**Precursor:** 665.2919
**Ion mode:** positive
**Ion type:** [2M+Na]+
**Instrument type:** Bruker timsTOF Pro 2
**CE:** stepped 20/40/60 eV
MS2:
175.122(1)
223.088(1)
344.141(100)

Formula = C16H23N3O2S
Smiles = c1(C)cccnc1CS(=O)(=O)c1nc(C)c(C)n1CCCC
